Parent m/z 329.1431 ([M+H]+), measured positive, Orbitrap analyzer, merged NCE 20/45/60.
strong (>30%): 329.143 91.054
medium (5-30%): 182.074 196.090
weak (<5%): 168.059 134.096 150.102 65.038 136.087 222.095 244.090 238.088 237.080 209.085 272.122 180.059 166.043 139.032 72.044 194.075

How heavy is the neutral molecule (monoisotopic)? 328.1358. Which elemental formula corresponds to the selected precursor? C17H21N4OS+. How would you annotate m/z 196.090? C9H14N3S+. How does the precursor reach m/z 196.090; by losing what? C8H7NO. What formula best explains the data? C17H20N4OS. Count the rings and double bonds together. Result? 10. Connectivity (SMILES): c1(C)cc(N2CCN(Cc3ccccc3)C(=O)C2)nc(SC)n1.
